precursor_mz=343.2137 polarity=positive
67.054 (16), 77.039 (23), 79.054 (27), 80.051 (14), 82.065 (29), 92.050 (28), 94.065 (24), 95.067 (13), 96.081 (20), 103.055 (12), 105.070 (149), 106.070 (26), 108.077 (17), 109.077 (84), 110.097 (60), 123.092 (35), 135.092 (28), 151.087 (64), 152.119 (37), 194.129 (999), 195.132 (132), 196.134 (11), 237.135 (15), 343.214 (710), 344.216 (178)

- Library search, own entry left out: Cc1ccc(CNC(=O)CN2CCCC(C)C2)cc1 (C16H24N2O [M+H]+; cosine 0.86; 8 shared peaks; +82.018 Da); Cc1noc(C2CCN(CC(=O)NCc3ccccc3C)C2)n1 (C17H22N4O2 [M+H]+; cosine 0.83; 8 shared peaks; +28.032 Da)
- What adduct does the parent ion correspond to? [M+H]+
- Formula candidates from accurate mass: C17H31N2O3P (-2.4 ppm), C19H26N4O2 (+2.5 ppm), C14H27ClN8 (+5.0 ppm); 33 CHNOPSFCl formulas within 10 ppm
- Elemental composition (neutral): C19H26N4O2
- Label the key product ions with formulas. 194.129 C10H16N3O+, 152.119 C8H14N3+, 151.087 C8H11N2O+, 123.092 C7H11N2+, 110.097 C7H12N+, 109.077 C6H9N2+, 105.070 C8H9+
- Annotation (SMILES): Cc1nc(CC2CCCN(CC(=O)NCc3ccccc3C)C2)no1
- MS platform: Bruker timsTOF Pro 2
- CE: 20/40/60 eV combined
- Collision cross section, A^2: 186.4
